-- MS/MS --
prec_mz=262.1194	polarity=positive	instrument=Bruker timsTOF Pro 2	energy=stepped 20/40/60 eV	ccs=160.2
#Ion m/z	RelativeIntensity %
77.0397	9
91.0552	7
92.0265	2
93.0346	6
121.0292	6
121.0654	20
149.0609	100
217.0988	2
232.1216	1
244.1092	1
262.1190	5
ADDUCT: [M+H]+
CANDIDATE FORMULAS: C8H18F3N3OS (-0.6 ppm), C13H15N3O3 (+3.0 ppm), C9H19F3NO2P (+6.0 ppm), C8H16ClN7O (+6.3 ppm), C13H15F4N (-7.4 ppm); 16 CHNOPSFCl formulas within 10 ppm
FORMULA: C13H15N3O3
FRAGMENTS: 149.0609 C9H9O2+; 121.0654 C8H9O+; 121.0292 C7H5O2+; 91.0552 C7H7+; 77.0397 C6H5+
DIAGNOSTIC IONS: 77.0397 = phenyl
RDBE: 8
SMILES: CCOc1cccc(C(=O)Nc2nonc2CC)c1
NAME: 3-ethoxy-N-(4-ethyl-1,2,5-oxadiazol-3-yl)benzamide
